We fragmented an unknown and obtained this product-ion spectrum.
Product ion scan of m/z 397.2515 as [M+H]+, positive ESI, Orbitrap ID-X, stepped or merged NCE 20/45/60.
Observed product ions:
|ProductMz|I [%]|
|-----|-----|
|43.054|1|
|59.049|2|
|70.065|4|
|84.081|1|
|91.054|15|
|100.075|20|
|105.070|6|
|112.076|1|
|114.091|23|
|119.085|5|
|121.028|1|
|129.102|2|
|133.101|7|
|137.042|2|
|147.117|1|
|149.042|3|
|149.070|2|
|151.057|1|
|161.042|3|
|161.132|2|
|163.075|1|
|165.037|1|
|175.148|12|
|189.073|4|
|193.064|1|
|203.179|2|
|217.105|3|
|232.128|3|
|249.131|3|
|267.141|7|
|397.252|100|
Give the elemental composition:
C21H36N2O3S
Top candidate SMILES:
CC(C)c1cc(C(C)C)c(S(=O)(=O)NCCN2CCOCC2)c(C(C)C)c1
Identity:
2,4,6-triisopropyl-N-[2-(4-morpholinyl)ethyl]benzenesulfonamide
